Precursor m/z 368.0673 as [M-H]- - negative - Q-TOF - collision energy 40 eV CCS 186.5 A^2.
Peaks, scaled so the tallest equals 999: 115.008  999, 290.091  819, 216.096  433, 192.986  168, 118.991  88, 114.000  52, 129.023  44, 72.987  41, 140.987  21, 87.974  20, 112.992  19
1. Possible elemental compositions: C14H21Cl2NO6 (0.0 ppm), C11H17F2N5O3S2 (+1.3 ppm), C9H19Cl2F2N5O4 (-9.9 ppm); 137 CHNOPSFCl formulas within 10 ppm
2. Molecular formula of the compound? C11H17F2N5O3S2
3. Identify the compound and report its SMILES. CS(=O)(=O)Nc1nnc(NC(=O)C2CCN(CC(F)F)CC2)s1
